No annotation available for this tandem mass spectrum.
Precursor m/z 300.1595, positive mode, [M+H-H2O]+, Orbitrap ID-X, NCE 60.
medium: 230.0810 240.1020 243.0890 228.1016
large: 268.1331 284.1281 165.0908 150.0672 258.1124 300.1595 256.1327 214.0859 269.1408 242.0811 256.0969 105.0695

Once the [M+H-H2O]+ adduct is accounted for, M = 300.1595 + 17.0033 = 317.1628 Da.
Mass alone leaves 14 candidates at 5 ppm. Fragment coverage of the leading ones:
C18H23NO4 +0.3 ppm, 100%
C8H21F2N7O4 +1.5 ppm, 95%
C13H24ClN5O2 +2.9 ppm, 100%
Equal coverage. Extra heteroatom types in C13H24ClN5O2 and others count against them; C18H23NO4 stands (+0.3 ppm, RDBE 8).
Going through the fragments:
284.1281 C17H18NO3+, loss of CH4
268.1331 C17H18NO2+, loss of methanol (CH4O)
258.1124 C15H16NO3+, loss of C3H6
256.1327 C16H18NO2+, loss of C2H4O
214.0859 C13H12NO2+, loss of C5H10O
165.0908 C10H13O2+, loss of C8H9NO
150.0672 C9H10O2+, loss of C9H12NO
Bond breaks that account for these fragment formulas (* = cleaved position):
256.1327 *c1ccc(CCN2C(=O)C3=C(CCCC3)C2O)cc1*
165.0908 *CCc1ccc(OC)c(OC)c1
150.0672 *Cc1ccc(OC)c(OC)c1
Best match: COc1ccc(CCN2C(=O)C3=C(CCCC3)C2O)cc1OC [C18H23NO4]
